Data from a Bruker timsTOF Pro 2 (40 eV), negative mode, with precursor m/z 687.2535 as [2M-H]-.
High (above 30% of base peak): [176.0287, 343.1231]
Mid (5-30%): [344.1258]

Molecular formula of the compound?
C17H20N4O2S
Structure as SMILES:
n1nc(NC(=O)NC2(C3CCCCO3)CC2)sc1-c1ccccc1
